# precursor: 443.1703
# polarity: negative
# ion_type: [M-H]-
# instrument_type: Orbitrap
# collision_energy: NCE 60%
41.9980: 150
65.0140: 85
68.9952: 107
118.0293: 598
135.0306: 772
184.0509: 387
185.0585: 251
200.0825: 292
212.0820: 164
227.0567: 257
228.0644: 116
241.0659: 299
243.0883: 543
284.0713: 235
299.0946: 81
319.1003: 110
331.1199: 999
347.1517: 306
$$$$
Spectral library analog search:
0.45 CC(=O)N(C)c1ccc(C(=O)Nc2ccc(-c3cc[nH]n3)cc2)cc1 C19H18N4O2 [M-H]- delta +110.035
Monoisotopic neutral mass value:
444.1773
Formulas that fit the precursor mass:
C23H23F3N4O2 (+0.6 ppm), C13H21F5N10O2 (+1.5 ppm), C19H31F3O6S (-4.0 ppm), C20H24N6O6 (+4.2 ppm); 100 CHNOPSFCl formulas within 5 ppm
What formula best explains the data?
C23H23F3N4O2
Product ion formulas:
347.1517 C20H19N4O2-, 331.1199 C19H15N4O2-, 243.0883 C12H11N4O2-, 212.0820 C12H10N3O-, 200.0825 C11H10N3O-, 185.0585 C10H8F3-, 135.0306 C5H3N4O-, 118.0293 C7H4NO-
Any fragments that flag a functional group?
41.9980 = cyanate
Can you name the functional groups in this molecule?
amide, methoxy, benzene ring, pyrazole, trifluoromethyl
Output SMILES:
COc1ccc(C2CC(C(F)(F)F)n3ncc(C(=O)NCCc4ccccc4)c3N2)cc1
